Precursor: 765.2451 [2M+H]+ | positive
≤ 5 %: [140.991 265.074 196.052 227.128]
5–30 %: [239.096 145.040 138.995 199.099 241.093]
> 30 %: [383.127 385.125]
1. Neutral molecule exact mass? 382.1197
2. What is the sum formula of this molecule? C20H19ClN4O2
3. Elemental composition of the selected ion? C40H39Cl2N8O4+
4. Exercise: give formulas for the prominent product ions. 383.127 C20H20ClN4O2+; 199.099 C11H11N4+; 145.040 C8H5N2O+; 138.995 C7H4ClO+
5. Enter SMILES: O=C(c1cccc(Cl)c1)N1CCCN(C(=O)c2n[nH]c3ccccc23)CC1
6. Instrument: Bruker timsTOF Pro 2
7. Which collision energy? stepped 20/40/60 eV
8. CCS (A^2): 257.5
